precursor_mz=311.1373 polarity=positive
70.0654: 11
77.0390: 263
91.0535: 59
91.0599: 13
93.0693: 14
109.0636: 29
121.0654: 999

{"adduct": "[M+Na]+", "candidate_formulas": "C9H20N8OS (0.0 ppm), C8H22ClFN6O2 (+1.4 ppm), C7H22FN6O3P (+2.0 ppm), C16H20N2O3 (+2.4 ppm); 20 CHNOPSFCl formulas within 10 ppm", "formula": "C16H20N2O3", "name": "5-methyl-N-[(2-methyl-4-propoxyphenyl)methyl]-1,2-oxazole-3-carboxamide", "smiles": "CCCOc1ccc(CNC(=O)c2cc(C)on2)c(C)c1", "instrument": "Bruker timsTOF Pro 2", "collision_energy": "60 eV", "ccs": "191.3"}
